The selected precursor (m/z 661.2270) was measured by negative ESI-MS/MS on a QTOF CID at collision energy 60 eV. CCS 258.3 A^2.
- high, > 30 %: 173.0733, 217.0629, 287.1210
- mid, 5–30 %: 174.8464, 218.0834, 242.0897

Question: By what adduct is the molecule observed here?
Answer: [2M-H]-
Question: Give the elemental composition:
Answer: C16H17N3O5
Question: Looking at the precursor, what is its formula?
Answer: C32H33N6O10-
Question: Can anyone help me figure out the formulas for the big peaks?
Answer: 173.0733 C10H9N2O-
Question: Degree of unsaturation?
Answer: 10
Question: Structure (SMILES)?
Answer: O1CCN(C(=O)Cn2cnc3c(C)cccc3c2=O)C(C(=O)O)C1
